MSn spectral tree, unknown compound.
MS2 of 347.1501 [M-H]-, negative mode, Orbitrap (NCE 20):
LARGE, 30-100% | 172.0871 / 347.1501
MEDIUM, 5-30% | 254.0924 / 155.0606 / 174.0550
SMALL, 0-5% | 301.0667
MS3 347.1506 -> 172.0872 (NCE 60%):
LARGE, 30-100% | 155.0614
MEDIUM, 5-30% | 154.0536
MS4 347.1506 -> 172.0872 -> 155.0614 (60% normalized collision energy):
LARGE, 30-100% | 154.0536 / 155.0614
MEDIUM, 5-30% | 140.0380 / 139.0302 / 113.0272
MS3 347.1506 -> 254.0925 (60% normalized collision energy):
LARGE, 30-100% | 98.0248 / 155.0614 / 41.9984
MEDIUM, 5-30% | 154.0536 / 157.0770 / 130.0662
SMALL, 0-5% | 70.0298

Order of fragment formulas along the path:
C20H19N4O2- -(C10H9NO2)-> C10H10N3- -(H3N)-> C10H7N2-
C20H19N4O2- -(C6H7N)-> C14H12N3O2-
- What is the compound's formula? C20H20N4O2
- State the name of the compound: 4-{2-[(2-methyl-1H-indol-3-yl)methylene]hydrazino}-4-oxo-N-phenylbutanamide
- In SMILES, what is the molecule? Cc1[nH]c2ccccc2c1C=NNC(=O)CCC(=O)Nc1ccccc1
